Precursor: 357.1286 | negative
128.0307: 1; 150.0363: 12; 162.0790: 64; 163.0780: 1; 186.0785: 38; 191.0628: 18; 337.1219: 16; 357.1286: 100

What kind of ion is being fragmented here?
[M-H]-
So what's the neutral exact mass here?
358.1354
So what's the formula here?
C17H16F2N6O
Annotated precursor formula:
C17H15F2N6O-
Identify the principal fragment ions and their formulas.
337.1219 C17H14FN6O-; 191.0628 C10H8FN2O-; 186.0785 C9H8N5-; 162.0790 C7H8N5-; 150.0363 C8H5FNO-
Neutral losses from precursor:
FH (hydrogen fluoride) to 337.1219
Any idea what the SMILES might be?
Cc1nc(NC2CC(=O)N(c3c(F)cccc3F)C2)c2cnn(C)c2n1
MS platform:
Bruker timsTOF Pro 2
Collision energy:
20 eV
CCS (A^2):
188.6
